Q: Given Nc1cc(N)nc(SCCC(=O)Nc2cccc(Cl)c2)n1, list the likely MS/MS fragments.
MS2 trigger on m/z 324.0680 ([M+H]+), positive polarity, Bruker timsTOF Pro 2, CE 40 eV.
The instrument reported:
67.0290, 5; 84.0557, 6; 98.0972, 5; 109.0513, 10 = C4H5N4+; 126.0117, 4 = C4H4N3S+; 128.0266, 7 = C6H7ClN+; 140.0269, 3 = C7H7ClN+; 143.0392, 100 = C4H7N4S+; 154.0056, 5 = C7H5ClNO+; 164.0273, 2 = C7H6N3S+; 182.0378, 7 = C7H8N3OS+; 220.0464, 3; 237.0612, 3; 238.0569, 9
CCS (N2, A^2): 175.3
